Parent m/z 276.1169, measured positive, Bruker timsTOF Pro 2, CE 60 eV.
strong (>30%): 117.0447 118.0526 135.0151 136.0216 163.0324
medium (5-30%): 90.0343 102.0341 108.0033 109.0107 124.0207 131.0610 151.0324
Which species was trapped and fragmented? [M+H]+. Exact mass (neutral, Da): 275.1092. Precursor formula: C14H18N3OS+. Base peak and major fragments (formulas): 163.0324 C8H7N2S+, 151.0324 C7H7N2S+, 136.0216 C7H6NS+, 135.0151 C7H5NS+. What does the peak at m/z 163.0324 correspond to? C8H7N2S+. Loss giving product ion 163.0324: C6H11NO. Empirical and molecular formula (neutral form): C14H17N3OS. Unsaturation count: 8. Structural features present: amide, aniline nitrogen, benzene ring, piperidine. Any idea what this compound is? 2-[1-(2,1-benzothiazol-3-yl)piperidin-4-yl]acetamide. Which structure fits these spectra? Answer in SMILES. n1sc(N2CCC(CC(N)=O)CC2)c2ccccc12.
